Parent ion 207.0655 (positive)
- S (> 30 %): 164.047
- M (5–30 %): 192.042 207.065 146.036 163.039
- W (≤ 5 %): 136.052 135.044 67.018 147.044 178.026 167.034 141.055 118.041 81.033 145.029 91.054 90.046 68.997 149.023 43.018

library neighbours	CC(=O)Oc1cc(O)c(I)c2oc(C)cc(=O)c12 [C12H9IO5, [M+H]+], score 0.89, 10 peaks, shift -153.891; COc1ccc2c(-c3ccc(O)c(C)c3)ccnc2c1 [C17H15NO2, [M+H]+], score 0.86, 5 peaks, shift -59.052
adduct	[M+H]+
candidate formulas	C11H10O4 (+1.5 ppm), C9H12F2OS (+2.6 ppm), C8H11FO5 (-4.0 ppm), C12H6N4 (-5.0 ppm)
formula	C11H10O4
rdbe	7
class	Organoheterocyclic compounds > Benzopyrans
np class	Polyketides; Chromanes; Chromones
name	Eugenin
smiles	COc1cc(O)c2c(=O)cc(C)oc2c1
instrument	Orbitrap ID-X
collision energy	NCE 60
